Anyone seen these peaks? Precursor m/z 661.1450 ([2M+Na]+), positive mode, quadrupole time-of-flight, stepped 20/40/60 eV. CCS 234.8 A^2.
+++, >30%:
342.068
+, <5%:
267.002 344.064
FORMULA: C15H14FN3O2S
SMILES: c1cccc(-c2ncc(C(=O)N3CCC(C(N)=O)C3)s2)c1F
